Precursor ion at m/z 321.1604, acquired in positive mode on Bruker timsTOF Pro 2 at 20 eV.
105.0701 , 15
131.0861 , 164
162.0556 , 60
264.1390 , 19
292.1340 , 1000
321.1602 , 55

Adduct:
[M+H]+
Exact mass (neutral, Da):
320.1525
Candidate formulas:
C20H20N2O2 (+2.0 ppm), C10H21FN8OS (-3.7 ppm), C12H24N4O4S (+4.1 ppm), C13H17FN8O (+6.8 ppm), C18H19F3N2 (+9.7 ppm); 34 CHNOPSFCl formulas within 10 ppm
Identify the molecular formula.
C20H20N2O2
What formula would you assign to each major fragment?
292.1340 C19H18NO2+; 162.0556 C9H8NO2+; 131.0861 C10H11+
Which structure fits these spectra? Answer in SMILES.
C1CCN(C(=O)C2CNC(=O)c3ccccc32)Cc2ccccc21
